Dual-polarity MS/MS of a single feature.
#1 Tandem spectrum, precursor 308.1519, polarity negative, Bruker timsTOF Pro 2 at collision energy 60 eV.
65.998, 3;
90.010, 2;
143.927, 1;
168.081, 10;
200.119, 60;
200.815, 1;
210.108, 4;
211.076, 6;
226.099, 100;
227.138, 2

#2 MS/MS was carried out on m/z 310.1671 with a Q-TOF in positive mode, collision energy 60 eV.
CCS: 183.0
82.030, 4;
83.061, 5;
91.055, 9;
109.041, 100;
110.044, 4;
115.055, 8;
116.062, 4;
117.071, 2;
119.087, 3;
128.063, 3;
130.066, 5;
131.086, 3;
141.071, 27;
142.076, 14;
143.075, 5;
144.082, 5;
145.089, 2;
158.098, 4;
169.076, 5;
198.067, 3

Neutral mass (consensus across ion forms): 309.1592 from 308.1519 as [M-H]-; 309.1598 from 310.1671 as [M+H]+
Formula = C17H19N5O
Fragments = from the [M+H]+ precursor, 169.076 C11H9N2+, 109.041 C5H5N2O+, 83.061 C4H7N2+
Smiles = Cc1cc(C)c(-c2cc(NC(=O)c3cnn(C)c3)[nH]n2)cc1C
